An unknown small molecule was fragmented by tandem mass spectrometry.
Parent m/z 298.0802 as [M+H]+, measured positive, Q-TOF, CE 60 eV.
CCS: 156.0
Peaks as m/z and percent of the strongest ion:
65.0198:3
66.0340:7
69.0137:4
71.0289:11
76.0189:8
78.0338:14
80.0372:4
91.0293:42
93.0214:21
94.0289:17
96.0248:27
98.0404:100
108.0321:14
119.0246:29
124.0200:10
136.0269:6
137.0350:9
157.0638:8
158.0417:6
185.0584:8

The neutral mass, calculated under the [M+H]+ assumption, is 298.0802 - 1.0073 = 297.0729 Da.
There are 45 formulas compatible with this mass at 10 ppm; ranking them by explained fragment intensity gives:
C13H10F3N3O2 +1.4 ppm, 100%
C10H11F4N3O3 -2.5 ppm, 100%
C8H11ClF3N7 +4.3 ppm, 100%
C8H13F2N5O3S +7.4 ppm, 100%
Both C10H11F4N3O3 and C13H10F3N3O2 rationalize the MS/MS pattern to the same extent, and the correct formula is C13H10F3N3O2 (+1.4 ppm, RDBE 9).
Main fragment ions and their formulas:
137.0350 C6H5N2O2+, loss of C7H6F3N
108.0321 C5H4N2O+, loss of C8H7F3NO
98.0404 C5H5FN+, loss of C8H6F2N2O2
96.0248 C5H3FN+, loss of C8H8F2N2O2
94.0289 C5H4NO+, loss of C8H7F3N2O
93.0214 C5H3NO+, loss of C8H8F3N2O
91.0293 C5H3N2+, loss of C8H8F3NO2
78.0338 C5H4N+, loss of C8H7F3N2O2
66.0340 C4H4N+, loss of C9H7F3N2O2
Candidate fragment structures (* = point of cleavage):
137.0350 *Oc1cccc(NC(*)=O)n1
108.0321 *Nc1cccc(O*)n1
98.0404 *c1ccncc1F
96.0248 *c1ccncc1F
Answer: N-[6-(2,2-difluoroethoxy)pyridin-2-yl]-3-fluoropyridine-4-carboxamide; C13H10F3N3O2; O=C(Nc1cccc(OCC(F)F)n1)c1ccncc1F
